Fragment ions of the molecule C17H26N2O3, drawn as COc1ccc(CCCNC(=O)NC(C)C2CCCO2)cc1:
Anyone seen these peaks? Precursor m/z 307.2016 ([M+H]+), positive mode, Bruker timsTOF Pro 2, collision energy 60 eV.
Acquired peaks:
70.065	22
77.038	17
79.054	32
81.070	34
91.055	30
98.097	24
99.080	75
121.065	100
CCS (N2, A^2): 169.3
